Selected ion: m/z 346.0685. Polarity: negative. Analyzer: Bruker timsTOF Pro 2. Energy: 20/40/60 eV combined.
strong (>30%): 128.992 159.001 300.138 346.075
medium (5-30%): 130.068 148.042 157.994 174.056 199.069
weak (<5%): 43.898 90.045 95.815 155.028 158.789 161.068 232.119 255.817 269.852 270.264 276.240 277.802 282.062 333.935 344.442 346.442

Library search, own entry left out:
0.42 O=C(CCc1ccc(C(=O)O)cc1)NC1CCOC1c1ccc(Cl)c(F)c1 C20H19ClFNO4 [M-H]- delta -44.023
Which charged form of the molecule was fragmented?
[M-H]-
What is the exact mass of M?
347.0758
State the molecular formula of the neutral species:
C15H19ClFNO3S
Ion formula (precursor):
C15H18ClFNO3S-
Fragment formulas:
159.001 C7H5ClFO-, 157.994 C7H4ClFO-, 128.992 C6H3ClF-
In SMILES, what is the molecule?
CSCCC(O)C(=O)NC1CCOC1c1ccc(Cl)c(F)c1
